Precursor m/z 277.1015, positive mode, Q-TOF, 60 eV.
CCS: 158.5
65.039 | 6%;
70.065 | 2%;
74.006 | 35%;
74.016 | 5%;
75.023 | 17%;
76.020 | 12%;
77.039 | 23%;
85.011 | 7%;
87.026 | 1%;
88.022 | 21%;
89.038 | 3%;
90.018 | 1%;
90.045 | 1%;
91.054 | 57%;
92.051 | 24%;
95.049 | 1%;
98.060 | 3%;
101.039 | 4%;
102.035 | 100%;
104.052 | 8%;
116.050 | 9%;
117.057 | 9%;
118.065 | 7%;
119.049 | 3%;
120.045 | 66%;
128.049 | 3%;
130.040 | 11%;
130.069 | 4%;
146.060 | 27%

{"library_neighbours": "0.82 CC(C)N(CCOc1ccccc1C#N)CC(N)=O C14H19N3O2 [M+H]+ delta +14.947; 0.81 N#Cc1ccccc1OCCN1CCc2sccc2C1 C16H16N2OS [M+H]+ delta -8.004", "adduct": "[M+H]+", "formula": "C14H16N2O2S", "fragments": "146.060 C9H8NO+, 120.045 C7H6NO+, 102.035 C7H4N+, 91.054 C7H7+, 74.006 C2H4NS+", "smiles": "c1(C#N)ccccc1OC(C)C(=O)N1CCSCC1"}
